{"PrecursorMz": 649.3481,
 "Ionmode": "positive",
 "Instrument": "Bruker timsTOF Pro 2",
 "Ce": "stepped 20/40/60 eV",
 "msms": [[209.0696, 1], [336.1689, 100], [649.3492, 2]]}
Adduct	[2M+Na]+
Formula	C18H23N3O2
Fragments	336.1689 C18H23N3NaO2+
Smiles	O=C(NCCc1ccc2[nH]ccc2c1)N1C2CCC1CC(O)C2
